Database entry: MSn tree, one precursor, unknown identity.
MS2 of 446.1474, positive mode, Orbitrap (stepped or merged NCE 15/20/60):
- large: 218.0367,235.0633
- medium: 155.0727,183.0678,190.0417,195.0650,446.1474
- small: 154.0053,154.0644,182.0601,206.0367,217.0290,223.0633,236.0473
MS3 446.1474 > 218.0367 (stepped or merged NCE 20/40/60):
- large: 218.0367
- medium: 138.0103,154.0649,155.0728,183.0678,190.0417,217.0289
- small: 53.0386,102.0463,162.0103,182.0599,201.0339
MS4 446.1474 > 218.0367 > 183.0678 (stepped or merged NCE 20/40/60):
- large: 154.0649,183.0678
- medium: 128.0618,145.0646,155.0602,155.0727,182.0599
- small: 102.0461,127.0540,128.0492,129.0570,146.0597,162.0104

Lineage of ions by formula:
C22H25ClN3O5+ -(C10H16N2O4)-> C12H9ClNO+ -(Cl)-> C12H9NO+
What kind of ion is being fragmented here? [M+H]+
Elemental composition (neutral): C22H24ClN3O5
Identity: 7'-CHLORO-1-(3,4,5-TRIMETHOXYBENZOYL)-3',4'-DIHYDRO-1'H-SPIRO[PIPERIDINE-4,2'-QUINAZOLIN]-4'-ONE
Assigned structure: COc1cc(C(=O)N2CCC3(CC2)NC(=O)c2ccc(Cl)cc2N3)cc(OC)c1OC
